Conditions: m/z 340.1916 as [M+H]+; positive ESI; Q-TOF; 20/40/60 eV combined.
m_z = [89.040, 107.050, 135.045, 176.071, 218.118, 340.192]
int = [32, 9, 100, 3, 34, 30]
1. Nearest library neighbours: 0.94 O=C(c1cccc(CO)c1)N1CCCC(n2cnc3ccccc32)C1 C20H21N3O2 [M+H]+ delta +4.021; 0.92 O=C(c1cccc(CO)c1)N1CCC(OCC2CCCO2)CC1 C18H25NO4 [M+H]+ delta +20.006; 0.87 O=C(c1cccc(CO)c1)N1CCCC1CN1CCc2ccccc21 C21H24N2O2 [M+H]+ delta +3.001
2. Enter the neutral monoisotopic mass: 339.1834
3. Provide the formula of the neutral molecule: C21H25NO3
4. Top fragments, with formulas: 218.118 C13H16NO2+, 135.045 C8H7O2+, 89.040 C7H5+
5. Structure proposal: C1CC(Oc2c(C)cccc2C)CCN1C(=O)c1cccc(CO)c1
